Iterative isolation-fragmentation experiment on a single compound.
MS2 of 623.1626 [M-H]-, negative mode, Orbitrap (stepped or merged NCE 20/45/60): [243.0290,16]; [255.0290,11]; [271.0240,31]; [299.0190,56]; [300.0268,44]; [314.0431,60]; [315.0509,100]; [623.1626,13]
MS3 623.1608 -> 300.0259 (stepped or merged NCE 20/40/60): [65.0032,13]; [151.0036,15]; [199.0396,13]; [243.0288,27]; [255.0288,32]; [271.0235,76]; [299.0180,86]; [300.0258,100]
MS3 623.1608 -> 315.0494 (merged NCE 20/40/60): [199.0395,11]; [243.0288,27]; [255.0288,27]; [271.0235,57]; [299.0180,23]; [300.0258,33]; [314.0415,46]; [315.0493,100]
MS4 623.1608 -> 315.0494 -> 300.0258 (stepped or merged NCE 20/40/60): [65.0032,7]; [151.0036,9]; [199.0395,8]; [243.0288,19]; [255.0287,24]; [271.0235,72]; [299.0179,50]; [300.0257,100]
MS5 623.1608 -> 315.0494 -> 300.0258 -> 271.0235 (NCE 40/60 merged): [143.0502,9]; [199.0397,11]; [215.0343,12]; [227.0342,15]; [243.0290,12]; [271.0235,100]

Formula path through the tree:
C28H31O16- -(C13H23O9)-> C15H8O7-
C28H31O16- -(C12H20O9)-> C16H11O7- -(CH3)-> C15H8O7- -(CHO)-> C14H7O6-
- What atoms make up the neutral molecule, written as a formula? C28H32O16
- Biosynthetic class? Shikimates and Phenylpropanoids > Flavonoids
- Output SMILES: C1(C)OC(OCC2OC(Oc3c(-c4ccc(O)c(OC)c4)oc4cc(O)cc(O)c4c3=O)C(O)C(O)C2O)C(O)C(O)C1O
